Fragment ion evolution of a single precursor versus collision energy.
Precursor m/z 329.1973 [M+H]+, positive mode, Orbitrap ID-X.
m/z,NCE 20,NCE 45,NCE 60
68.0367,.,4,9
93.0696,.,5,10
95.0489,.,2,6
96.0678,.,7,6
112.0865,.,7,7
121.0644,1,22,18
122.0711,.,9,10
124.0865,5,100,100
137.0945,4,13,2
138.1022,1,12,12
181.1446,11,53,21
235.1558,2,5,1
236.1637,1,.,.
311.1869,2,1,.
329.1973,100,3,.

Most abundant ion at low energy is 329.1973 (C18H25N4O2+); at high energy it is 124.0865 (C6H10N3+).
Question: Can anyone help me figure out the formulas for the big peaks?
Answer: 181.1446 C9H17N4+; 138.1022 C7H12N3+; 137.0945 C7H11N3+; 124.0865 C6H10N3+; 121.0644 C8H9O+; 93.0696 C7H9+
Question: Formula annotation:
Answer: C18H24N4O2
Question: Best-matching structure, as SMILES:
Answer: c1ccccc1OC(C)C(=O)N1CCN(c2nccn2CC)CC1
